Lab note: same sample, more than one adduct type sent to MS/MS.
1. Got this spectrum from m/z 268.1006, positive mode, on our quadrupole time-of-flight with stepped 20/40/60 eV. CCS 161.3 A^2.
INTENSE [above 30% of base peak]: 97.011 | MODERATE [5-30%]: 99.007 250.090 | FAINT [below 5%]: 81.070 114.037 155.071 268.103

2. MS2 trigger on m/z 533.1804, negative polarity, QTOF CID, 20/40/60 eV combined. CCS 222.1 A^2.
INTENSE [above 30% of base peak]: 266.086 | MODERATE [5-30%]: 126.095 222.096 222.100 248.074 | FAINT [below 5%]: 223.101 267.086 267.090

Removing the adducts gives 267.0933 from 268.1006 as [M+H]+; 267.0938 from 533.1804 as [2M-H]-.
{"formula": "C13H17NO3S", "fragments": "from the [2M-H]- precursor, 266.086 C13H16NO3S-; 248.074 C13H14NO2S-; 222.096 C12H16NOS-", "smiles": "C1CCC(C(=O)NCc2ccsc2)CC1C(=O)O"}
